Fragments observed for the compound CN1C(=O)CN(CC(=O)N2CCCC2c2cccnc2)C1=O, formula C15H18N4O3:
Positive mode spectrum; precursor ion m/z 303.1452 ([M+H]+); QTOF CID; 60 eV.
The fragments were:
132.0808 (252), 130.0656 (695), 127.0506 (289), 118.0652 (817), 117.0577 (999), 115.0548 (328), 106.0654 (96), 103.0543 (91), 93.0571 (71), 91.0542 (147), 90.0462 (84), 77.0387 (73)
CCS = 168.4
